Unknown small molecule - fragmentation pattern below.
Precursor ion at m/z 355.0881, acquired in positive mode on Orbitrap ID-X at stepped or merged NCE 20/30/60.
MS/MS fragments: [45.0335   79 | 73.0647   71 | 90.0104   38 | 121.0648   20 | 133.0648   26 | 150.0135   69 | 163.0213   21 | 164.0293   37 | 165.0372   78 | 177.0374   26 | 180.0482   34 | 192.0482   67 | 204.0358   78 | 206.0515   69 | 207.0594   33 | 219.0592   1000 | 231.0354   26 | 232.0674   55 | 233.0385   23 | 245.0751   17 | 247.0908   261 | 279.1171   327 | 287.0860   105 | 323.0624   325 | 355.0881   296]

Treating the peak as [M+H]+ leaves a neutral of 355.0881 - 1.0073 = 354.0808 Da.
Of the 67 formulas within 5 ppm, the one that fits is C16H19ClN2O3S (+0.9 ppm, RDBE 8).
What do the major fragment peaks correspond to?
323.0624 C15H16ClN2O2S+, loss of methanol (CH4O)
279.1171 C14H19N2O2S+, loss of C2HClO
247.0908 C13H15N2OS+, loss of C3H5ClO2
219.0592 C11H11N2OS+, loss of C5H9ClO2
204.0358 C10H8N2OS+, loss of C6H12ClO2
73.0647 C4H9O+, loss of C12H11ClN2O2S
45.0335 C2H5O+, loss of C14H15ClN2O2S
Substructures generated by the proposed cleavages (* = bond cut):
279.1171 *N(CCCOC)c1nc(-c2ccc(OC)cc2)cs1
219.0592 *CN(*)c1nc(-c2ccc(OC)cc2)cs1
204.0358 *N(*)c1nc(-c2ccc(OC)cc2)cs1
73.0647 *CCCOC
Annotation: COCCCN(C(=O)CCl)c1nc(-c2ccc(OC)cc2)cs1, C16H19ClN2O3S
